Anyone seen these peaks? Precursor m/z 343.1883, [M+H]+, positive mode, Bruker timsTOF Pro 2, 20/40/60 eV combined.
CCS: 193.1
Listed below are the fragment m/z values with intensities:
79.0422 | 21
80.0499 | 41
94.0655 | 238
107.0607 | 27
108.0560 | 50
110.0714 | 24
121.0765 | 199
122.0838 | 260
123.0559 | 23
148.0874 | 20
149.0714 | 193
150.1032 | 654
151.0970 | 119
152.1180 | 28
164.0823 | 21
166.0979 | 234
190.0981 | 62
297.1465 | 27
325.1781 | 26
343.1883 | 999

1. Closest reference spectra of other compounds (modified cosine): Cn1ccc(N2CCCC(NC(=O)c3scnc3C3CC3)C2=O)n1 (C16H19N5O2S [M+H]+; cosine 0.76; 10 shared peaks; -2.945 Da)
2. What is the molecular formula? C17H22N6O2
3. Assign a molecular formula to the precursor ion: C17H23N6O2+
4. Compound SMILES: CN(C)c1cc(C(=O)NC2CCCN(c3ccnn3C)C2=O)ccn1
